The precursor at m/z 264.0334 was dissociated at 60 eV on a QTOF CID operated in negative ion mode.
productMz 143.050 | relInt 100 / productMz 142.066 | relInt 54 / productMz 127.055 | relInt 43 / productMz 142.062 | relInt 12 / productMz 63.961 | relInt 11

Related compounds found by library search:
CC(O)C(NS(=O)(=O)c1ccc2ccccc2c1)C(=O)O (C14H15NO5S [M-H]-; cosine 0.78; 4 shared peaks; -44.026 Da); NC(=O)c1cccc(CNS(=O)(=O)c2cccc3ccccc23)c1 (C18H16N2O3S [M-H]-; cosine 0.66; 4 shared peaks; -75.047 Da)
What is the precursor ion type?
[M-H]-
Computed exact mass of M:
265.0409
What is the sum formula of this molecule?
C12H11NO4S
Identified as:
2-(naphthalene-2-sulfonamido)acetic acid
Structure, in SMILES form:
O=C(O)CNS(=O)(=O)c1ccc2ccccc2c1
